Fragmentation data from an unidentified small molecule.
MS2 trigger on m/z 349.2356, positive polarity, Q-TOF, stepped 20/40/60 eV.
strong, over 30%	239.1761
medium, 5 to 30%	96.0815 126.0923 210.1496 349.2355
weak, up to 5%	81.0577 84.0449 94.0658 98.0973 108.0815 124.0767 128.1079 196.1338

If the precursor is [M+H]+, then M = 349.2356 - 1.0073 = 348.2283 Da.
My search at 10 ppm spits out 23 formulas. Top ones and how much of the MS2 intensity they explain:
C14H29FN6O3 -0.6 ppm, 100%
C15H33N4O3P -2.0 ppm, 100%
C17H28N6O2 +2.7 ppm, 100%
C12H29ClN10 +5.2 ppm, 89%
C14H32N6O2S -7.0 ppm, 100%
Coverage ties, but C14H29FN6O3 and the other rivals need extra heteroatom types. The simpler C17H28N6O2 is right (+2.7 ppm; RDBE 7).
The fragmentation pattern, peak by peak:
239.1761 C13H23N2O2+, loss of C4H6N4
210.1496 C12H20NO2+, loss of C5H9N5
196.1338 C11H18NO2+, loss of C6H11N5
128.1079 C7H14NO+, loss of C10H15N5O
126.0923 C7H12NO+, loss of C10H17N5O
96.0815 C6H10N+, loss of C11H19N5O2
Annotated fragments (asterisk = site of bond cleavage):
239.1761 *CN1CCC(C(=O)N2CC(C)OC(C)C2)CC1
210.1496 *CCC(CC*)C(=O)N1CC(C)OC(C)C1
128.1079 *CN1CCC(C(*)=O)CC1
126.0923 *CN1CCC(C(*)=O)CC1
The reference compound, CC1CN(C(=O)C2CCN(Cc3nnnn3C3CC3)CC2)CC(C)O1, has the formula C17H28N6O2.
